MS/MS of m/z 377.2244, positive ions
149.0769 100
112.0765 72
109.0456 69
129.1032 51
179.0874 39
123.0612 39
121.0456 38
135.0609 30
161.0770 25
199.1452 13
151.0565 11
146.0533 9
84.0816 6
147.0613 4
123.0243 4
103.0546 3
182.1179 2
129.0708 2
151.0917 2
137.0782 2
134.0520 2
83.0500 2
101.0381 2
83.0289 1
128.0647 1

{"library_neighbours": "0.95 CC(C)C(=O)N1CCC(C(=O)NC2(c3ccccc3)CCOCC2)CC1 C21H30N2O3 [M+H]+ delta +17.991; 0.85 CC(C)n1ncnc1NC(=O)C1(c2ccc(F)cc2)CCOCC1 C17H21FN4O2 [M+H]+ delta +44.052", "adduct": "[M+H]+", "candidate_formulas": "C21H29FN2O3 (+2.4 ppm), C11H27F3N8O3 (+3.5 ppm), C15H31F3N2O5 (-3.7 ppm), C14H32N8S2 (-5.3 ppm); 43 CHNOPSFCl formulas within 10 ppm", "formula": "C21H29FN2O3", "fragments": "149.0769 C10H10F+; 112.0765 C6H10NO+; 109.0456 C7H6F+", "smiles": "C(C)(C)C(=O)N1CCC(C(=O)NC2(c3ccc(F)cc3)CCOCC2)CC1", "name": "N-[4-(4-fluorophenyl)oxan-4-yl]-1-(2-methylpropanoyl)piperidine-4-carboxamide", "instrument": "Bruker timsTOF Pro 2", "collision_energy": "40 eV", "ccs": "186.0"}
